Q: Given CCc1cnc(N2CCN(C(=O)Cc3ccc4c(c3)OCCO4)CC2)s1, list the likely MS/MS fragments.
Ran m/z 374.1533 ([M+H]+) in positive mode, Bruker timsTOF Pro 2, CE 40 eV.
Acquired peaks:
123.045|3.0[C7H7O2+] 129.049|7.3[C5H9N2S+] 149.060|93.9[C9H9O2+] 155.064|32.0[C7H11N2S+] 181.080|2.9[C9H13N2S+] 198.107|100.0[C9H16N3S+]
CCS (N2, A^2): 182.0
